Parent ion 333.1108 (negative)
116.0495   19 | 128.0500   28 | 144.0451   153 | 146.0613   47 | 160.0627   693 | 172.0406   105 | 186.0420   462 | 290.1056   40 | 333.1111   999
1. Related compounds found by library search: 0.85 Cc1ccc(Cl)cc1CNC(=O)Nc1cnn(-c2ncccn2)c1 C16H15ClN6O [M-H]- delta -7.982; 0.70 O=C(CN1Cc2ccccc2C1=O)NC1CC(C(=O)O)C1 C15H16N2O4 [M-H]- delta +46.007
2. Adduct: [M-H]-
3. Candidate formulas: C17H14N6O2 (+0.8 ppm), C8H21Cl2FN8O (-5.6 ppm), C19H23ClOS (+6.8 ppm), C21H18O4 (-7.3 ppm); 73 CHNOPSFCl formulas within 10 ppm
4. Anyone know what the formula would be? C17H14N6O2
5. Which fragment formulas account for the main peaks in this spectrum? 290.1056 C16H12N5O-, 186.0420 C8H4N5O-, 172.0406 C10H6NO2-, 160.0627 C7H6N5-, 146.0613 C9H8NO-, 144.0451 C9H6NO-
6. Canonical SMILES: n1nc(NC(=O)C2CC(=O)Nc3ccccc32)[nH]c1-c1ccccn1
7. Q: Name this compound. 2-oxo-N-[5-(pyridin-2-yl)-4H-1,2,4-triazol-3-yl]-1,2,3,4-tetrahydroquinoline-4-carboxamide
8. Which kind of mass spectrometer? Bruker timsTOF Pro 2
9. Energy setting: stepped 20/40/60 eV
10. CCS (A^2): 183.4
